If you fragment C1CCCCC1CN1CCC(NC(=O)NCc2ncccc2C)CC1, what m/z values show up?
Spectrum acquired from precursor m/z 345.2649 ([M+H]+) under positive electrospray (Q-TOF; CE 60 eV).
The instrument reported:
(106.0661, 100);(84.0823, 11);(79.0556, 9);(223.1808, 8);(149.0716, 7);(77.0403, 7);(98.0977, 6);(123.0930, 5);(127.0873, 5);(97.1024, 3);(180.1750, 3)
Ion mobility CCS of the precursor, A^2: 190.0
